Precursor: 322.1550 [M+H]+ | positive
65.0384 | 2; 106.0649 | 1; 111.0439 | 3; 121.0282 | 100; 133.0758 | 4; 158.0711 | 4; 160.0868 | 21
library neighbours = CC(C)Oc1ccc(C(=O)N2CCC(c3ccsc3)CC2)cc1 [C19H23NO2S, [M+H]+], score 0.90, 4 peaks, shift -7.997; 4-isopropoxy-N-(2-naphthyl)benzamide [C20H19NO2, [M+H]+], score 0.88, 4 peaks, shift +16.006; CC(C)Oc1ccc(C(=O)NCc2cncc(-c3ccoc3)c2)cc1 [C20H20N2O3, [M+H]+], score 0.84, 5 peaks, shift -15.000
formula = C19H19N3O2
fragments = 160.0868 C9H10N3+, 158.0711 C9H8N3+, 121.0282 C7H5O2+
rdbe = 12
smiles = c1cc(OC(C)C)ccc1C(=O)Nc1cccc(-c2ccn[nH]2)c1
instrument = Orbitrap ID-X
collision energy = 60% (normalized)
